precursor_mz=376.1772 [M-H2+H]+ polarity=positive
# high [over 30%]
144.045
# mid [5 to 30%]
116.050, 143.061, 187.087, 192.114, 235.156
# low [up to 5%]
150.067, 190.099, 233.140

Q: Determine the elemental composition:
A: C21H23N5O2
Q: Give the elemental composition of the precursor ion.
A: C21H22N5O2+
Q: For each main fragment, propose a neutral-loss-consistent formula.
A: 192.114 C10H14N3O+; 187.087 C11H11N2O+; 144.045 C9H6NO+; 143.061 C9H7N2+; 116.050 C8H6N+
Q: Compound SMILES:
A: O=C(c1cccc2cc[nH]c12)N1CCOC(c2ccnc(N3CCCC3)n2)C1
Q: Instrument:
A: Bruker timsTOF Pro 2
Q: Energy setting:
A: 40 eV
Q: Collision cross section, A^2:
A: 178.1
